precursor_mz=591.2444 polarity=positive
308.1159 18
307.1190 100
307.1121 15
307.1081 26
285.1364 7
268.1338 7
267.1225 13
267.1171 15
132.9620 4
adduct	[2M+Na]+
formula	C15H16N4O2
fragments	267.1225 C13H16N4NaO+
smiles	c1c(NC(=O)C2CC2)cccc1C(=O)Nc1ccn(C)n1
instrument	Bruker timsTOF Pro 2
collision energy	60 eV
ccs	237.6
